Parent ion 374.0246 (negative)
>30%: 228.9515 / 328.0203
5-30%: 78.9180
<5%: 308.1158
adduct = [M+HCOO]-
neutral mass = 329.0263
formula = C13H16BrNO4
precursor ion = C14H17BrNO6-
fragments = 328.0203 C13H15BrNO4-; 78.9180 Br-
instrument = Bruker timsTOF Pro 2
collision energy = 20/40/60 eV combined
ccs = 174.4
